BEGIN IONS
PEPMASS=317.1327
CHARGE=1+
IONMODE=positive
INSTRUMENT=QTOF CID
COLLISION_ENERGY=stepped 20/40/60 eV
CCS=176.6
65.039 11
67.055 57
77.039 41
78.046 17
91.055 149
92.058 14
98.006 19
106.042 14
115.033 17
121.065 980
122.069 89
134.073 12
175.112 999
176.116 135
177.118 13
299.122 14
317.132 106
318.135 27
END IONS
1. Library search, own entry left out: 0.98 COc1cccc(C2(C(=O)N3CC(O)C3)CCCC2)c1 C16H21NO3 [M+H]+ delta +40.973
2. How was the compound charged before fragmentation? [M+H]+
3. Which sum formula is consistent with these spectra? C17H20N2O2S
4. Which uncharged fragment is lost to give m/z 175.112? C5H6N2OS
5. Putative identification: 1-(3-methoxyphenyl)-N-[(1,3-thiazol-2-yl)methyl]cyclopentane-1-carboxamide
6. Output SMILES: c1ccc(C2(C(=O)NCc3nccs3)CCCC2)cc1OC
